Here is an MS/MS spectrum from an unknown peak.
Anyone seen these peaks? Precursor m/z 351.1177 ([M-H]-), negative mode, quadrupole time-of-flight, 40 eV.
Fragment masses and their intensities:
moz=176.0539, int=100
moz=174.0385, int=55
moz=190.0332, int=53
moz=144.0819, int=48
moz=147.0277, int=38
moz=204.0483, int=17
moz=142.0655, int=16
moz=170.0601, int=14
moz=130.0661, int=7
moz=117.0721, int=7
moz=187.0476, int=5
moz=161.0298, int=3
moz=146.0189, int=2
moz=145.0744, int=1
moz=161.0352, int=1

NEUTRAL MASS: 352.1245
FORMULA: C20H20N2O2S
RDBE: 12
SMILES: Cc1ccc(-c2csc(=O)n2CC(=O)Nc2ccc(C)cc2C)cc1
